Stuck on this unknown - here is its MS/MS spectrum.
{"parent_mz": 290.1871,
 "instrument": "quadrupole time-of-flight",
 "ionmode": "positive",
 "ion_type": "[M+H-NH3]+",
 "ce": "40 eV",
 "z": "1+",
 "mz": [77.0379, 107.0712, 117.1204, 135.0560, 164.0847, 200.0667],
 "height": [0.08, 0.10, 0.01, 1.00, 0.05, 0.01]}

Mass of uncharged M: 306.2056
Elemental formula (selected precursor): C16H24N3O2+
Which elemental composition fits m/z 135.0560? C7H7N2O+
Which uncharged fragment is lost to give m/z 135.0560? C9H17NO
What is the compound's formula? C16H26N4O2
Please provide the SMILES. CC(C)N(CC(N)=O)C(=O)c1cc(C2CC2)n(C(C)(C)C)n1
